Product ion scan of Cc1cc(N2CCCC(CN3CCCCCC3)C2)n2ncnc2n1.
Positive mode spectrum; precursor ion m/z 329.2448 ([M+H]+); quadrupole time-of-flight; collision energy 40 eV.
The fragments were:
**over 30%** 112.112 [C7H14N+] / 162.078 [C7H8N5+] / 176.094 [C8H10N5+] / 230.141 [C12H16N5+]
**5 to 30%** 122.071 / 150.078 [C6H8N5+] / 329.245 [C18H29N6+]
**up to 5%** 81.070 [C6H9+] / 135.067 [C6H7N4+] / 152.143 [C10H18N+] / 202.108 [C10H12N5+] / 232.153
Ion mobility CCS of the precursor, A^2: 179.5
